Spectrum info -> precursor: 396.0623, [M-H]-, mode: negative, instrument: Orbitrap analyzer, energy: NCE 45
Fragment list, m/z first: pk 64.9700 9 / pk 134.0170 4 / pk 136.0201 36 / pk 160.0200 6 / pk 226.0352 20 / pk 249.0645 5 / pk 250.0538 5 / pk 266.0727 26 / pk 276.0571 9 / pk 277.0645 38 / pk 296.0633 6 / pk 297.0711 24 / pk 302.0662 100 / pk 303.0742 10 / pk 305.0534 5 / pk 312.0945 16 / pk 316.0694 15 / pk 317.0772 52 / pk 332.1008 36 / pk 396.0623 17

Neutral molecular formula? C17H14F3N3O3S. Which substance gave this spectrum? Deracoxib. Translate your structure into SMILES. COc1ccc(-c2cc(C(F)F)nn2-c2ccc(S(N)(=O)=O)cc2)cc1F.
